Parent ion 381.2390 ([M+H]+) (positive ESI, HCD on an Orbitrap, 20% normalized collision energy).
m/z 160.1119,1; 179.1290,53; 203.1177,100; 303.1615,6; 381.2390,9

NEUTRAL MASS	380.2325
CANDIDATE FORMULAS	C19H38FO2PS (+0.8 ppm), C21H28N6O (-1.9 ppm), C18H37O6P (-2.8 ppm), C14H33N6O4P (+4.3 ppm), C18H29FN6O2 (-4.9 ppm); 20 CHNOPSFCl formulas within 5 ppm
FORMULA	C21H28N6O
FRAGMENTS	203.1177 C12H15N2O+; 179.1290 C9H15N4+
RDBE	11
SMILES	Cc1nccc(N2CCN(C(=O)NC3CCCN(c4ccccc4)C3)CC2)n1
